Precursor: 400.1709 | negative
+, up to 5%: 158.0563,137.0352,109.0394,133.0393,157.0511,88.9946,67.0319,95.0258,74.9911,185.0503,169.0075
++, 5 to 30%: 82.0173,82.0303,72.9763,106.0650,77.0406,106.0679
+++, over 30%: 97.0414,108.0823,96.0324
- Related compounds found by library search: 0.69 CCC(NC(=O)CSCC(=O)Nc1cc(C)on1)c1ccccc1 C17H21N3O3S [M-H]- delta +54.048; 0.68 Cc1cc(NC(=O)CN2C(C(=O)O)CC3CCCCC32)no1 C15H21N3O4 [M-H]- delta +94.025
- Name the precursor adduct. [M-H]-
- Based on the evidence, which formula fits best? C21H27N3O3S
- Substance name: N-[cyclohexyl(phenyl)methyl]-2-({[(5-methyl-1,2-oxazol-3-yl)carbamoyl]methyl}sulfanyl)acetamide
- Predicted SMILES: c1(C)cc(NC(=O)CSCC(=O)NC(c2ccccc2)C2CCCCC2)no1
- Instrument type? Bruker timsTOF Pro 2
- CE: 60 eV
- CCS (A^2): 198.1
